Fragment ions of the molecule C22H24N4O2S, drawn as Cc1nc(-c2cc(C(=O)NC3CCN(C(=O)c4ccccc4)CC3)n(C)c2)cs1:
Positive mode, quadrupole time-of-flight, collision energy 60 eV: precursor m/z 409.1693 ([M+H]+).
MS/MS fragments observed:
Big peaks, above 30% of base peak:
136.022 177.049 [C9H9N2S+] 205.043 [C10H9N2OS+]
Mid-size peaks, 5-30%:
77.039 [C6H5+] 105.034 [C7H5O+] 138.030 162.025 [C8H6N2S+] 190.020 [C9H6N2OS+]
Ion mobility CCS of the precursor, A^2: 189.3
